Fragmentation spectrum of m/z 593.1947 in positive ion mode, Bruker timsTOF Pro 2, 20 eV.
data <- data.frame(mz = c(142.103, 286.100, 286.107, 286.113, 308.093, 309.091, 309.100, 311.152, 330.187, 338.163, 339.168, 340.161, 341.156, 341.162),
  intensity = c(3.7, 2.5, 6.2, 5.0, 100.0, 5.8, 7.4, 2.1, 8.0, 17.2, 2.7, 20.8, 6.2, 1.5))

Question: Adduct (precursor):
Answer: [2M+Na]+
Question: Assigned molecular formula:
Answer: C14H12FN5O
